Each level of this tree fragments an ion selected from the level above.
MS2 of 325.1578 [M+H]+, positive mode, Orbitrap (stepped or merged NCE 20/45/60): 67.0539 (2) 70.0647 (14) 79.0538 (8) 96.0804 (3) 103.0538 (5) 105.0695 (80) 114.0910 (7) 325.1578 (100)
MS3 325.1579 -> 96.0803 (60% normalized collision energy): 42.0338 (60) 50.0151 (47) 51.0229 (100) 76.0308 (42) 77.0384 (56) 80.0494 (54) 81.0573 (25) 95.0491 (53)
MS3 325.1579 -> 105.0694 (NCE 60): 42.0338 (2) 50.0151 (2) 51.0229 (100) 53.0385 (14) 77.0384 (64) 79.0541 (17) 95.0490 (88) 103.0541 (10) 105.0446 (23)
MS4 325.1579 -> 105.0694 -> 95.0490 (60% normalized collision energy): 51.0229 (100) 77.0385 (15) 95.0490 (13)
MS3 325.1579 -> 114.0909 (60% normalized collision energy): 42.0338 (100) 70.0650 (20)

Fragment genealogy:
C16H25N2O3S+ -(C10H15NO3S)-> C6H10N+
C16H25N2O3S+ -(C8H16N2O3S)-> C8H9+
C16H25N2O3S+ -(C10H13NO2S)-> C6H12NO+
formula: C16H24N2O3S
smiles: c1ccccc1CCS(=O)(=O)NC1CN(C2CCOCC2)C1
